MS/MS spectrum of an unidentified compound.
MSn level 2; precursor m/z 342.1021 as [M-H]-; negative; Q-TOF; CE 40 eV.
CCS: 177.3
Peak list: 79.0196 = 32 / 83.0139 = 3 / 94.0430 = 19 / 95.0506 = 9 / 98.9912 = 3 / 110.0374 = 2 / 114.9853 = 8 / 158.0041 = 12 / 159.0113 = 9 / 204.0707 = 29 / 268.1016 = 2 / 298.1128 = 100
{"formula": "C15H21NO6S", "groups": "carboxylic acid; sulfonamide; piperidine; furan", "smiles": "Cc1oc(C)c(S(=O)(=O)N2CCCC3(CCOC3)C2)c1C(=O)O"}
